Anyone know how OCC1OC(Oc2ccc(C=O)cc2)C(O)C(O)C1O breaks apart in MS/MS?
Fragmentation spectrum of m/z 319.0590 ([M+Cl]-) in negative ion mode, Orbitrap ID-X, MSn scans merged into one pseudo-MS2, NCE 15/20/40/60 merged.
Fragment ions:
pk 121.0294 100 / pk 92.0267 35 / pk 319.0592 8 / pk 120.0217 7 / pk 93.0346 5 / pk 91.0189 3
